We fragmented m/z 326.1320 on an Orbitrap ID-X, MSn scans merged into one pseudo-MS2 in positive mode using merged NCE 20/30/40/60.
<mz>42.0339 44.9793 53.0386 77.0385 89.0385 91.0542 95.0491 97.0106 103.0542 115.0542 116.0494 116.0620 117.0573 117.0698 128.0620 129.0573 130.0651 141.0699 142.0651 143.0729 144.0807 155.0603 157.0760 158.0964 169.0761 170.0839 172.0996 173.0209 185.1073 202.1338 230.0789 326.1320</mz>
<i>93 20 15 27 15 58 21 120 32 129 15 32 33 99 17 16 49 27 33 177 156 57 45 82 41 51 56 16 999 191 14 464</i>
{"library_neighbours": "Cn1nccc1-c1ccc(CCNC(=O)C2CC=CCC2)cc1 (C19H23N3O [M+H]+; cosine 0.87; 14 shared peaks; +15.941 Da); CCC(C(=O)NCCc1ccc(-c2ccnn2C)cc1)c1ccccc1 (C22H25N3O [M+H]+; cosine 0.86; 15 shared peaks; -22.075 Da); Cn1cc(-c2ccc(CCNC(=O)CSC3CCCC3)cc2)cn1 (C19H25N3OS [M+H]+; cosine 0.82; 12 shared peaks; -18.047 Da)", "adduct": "[M+H]+", "candidate_formulas": "C10H20F5N3OS (0.0 ppm), C10H15N9O4 (+0.1 ppm), C18H19N3OS (-0.5 ppm), C10H23N5O3S2 (+1.5 ppm), C15H17F2N3O3 (+2.8 ppm); 22 CHNOPSFCl formulas within 5 ppm", "formula": "C18H19N3OS", "precursor_ion": "C18H20N3OS+", "smiles": "Cn1cc(-c2ccc(CCNC(=O)Cc3ccsc3)cc2)cn1"}
